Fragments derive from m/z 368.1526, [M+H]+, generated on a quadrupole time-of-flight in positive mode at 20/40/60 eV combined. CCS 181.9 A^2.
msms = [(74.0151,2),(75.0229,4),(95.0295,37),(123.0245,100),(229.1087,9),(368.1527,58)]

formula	C19H18FN5O2
smiles	Cc1ccnc(-c2noc(C3CCCN(C(=O)c4ccc(F)cc4)C3)n2)n1
